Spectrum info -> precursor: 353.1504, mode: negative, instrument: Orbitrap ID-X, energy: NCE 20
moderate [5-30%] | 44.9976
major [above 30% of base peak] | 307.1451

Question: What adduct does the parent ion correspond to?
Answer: [M+HCOO]-
Question: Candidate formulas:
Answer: C19H20N2O2 (-0.9 ppm), C11H22ClFN6O (-1.8 ppm), C14H20F4N2O (+3.3 ppm), C14H23F3N2S (-3.9 ppm), C16H21FN2O3 (-4.6 ppm); 14 CHNOPSFCl formulas within 5 ppm
Question: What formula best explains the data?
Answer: C19H20N2O2
Question: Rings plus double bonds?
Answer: 11
Question: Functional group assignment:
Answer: amide, lactam, benzene ring
Question: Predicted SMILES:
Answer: O=C(CCCc1ccccc1)Nc1ccc2c(c1)CCC(=O)N2
